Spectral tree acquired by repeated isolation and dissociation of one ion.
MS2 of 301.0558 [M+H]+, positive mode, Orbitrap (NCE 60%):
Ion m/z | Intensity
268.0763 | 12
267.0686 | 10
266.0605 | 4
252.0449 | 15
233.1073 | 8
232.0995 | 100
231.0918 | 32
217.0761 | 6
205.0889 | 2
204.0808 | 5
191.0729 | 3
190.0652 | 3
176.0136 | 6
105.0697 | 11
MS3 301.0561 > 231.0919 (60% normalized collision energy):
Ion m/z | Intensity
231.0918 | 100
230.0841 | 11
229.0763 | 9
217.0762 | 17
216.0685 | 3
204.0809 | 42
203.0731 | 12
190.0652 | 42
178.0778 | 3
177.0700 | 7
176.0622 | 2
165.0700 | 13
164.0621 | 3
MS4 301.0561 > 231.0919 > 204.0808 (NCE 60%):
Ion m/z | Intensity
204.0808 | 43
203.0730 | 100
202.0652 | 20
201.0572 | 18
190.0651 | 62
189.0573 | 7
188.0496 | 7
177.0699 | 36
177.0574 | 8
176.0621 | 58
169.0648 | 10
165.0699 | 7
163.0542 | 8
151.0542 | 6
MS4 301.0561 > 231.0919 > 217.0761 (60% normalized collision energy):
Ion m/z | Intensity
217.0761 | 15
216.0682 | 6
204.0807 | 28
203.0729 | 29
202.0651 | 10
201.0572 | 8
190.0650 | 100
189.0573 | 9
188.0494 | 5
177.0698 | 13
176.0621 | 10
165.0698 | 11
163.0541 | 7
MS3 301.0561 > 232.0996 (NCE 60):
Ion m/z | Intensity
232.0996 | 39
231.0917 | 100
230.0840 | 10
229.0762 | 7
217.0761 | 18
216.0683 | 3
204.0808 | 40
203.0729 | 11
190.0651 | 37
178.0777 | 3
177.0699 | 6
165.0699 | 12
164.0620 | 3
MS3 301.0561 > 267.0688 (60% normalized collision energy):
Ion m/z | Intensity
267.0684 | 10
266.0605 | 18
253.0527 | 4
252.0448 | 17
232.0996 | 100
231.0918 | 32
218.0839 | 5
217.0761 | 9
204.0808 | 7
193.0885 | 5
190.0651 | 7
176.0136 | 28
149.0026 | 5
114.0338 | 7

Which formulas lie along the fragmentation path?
C16H14ClN2S+ -(H2S)-> C16H12ClN2+
formula: C16H13ClN2S
smiles: Cc1ccccc1C1=NCC(=S)Nc2ccc(Cl)cc21
